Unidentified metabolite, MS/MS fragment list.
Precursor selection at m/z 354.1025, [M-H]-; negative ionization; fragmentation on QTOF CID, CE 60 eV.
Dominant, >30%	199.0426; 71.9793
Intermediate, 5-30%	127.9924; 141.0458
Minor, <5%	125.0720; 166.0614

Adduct [M-H]- -> M = 354.1025 + 1.0073 = 355.1098 Da
85 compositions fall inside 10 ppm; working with C17H17N5O2S (-1.5 ppm; RDBE 12).
Interpreting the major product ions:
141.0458 C9H5N2-, loss of C8H11N3O2S
127.9924 C3H2N3OS-, loss of C14H14N2O
Fragment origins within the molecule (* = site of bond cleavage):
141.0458 *c1cn2ccccc2c1C#N
Assigned: 2-[({5-oxo-4-[(oxolan-2-yl)methyl]-4,5-dihydro-1H-1,2,4-triazol-3-yl}sulfanyl)methyl]indolizine-1-carbonitrile / C17H17N5O2S / c1cccn2cc(CSc3n[nH]c(=O)n3CC3CCCO3)c(C#N)c12
Stereo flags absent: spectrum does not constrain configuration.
